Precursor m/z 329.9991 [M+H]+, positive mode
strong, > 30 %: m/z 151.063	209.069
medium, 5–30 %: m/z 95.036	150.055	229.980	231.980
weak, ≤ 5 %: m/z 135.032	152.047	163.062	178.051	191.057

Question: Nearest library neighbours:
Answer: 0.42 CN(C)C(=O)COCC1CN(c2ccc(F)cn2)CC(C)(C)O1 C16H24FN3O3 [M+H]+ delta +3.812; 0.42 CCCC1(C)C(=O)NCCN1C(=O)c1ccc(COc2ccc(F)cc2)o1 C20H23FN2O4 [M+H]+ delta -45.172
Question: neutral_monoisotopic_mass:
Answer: 328.9899
Question: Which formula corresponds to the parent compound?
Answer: C12H12BrNO5
Question: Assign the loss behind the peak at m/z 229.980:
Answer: C4H4O3
Question: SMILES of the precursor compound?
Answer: CC(=O)OCC(=O)Nc1cc2c(cc1Br)OCCO2
Question: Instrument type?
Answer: Bruker timsTOF Pro 2
Question: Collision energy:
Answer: 40 eV
Question: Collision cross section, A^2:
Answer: 161.2
